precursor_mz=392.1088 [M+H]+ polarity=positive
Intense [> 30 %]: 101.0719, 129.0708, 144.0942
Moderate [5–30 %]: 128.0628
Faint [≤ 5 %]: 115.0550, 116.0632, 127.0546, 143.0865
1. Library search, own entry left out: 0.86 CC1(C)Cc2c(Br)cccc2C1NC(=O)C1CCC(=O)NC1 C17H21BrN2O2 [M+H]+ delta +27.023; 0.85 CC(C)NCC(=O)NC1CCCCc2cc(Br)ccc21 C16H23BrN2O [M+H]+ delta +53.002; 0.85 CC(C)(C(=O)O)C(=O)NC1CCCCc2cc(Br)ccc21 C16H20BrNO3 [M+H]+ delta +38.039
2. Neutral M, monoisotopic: 391.1008
3. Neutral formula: C17H22BrN5O
4. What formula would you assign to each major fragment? 144.0942 C11H12+, 143.0865 C11H11+, 129.0708 C10H9+, 128.0628 C10H8+, 101.0719 C4H9N2O+
5. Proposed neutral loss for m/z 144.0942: C6H11BrN5O
6. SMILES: Brc1ccc2c(c1)CCCCC2NC(=O)NC(C)Cn1cncn1
7. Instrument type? Bruker timsTOF Pro 2
8. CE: 60 eV
9. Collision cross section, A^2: 177.5
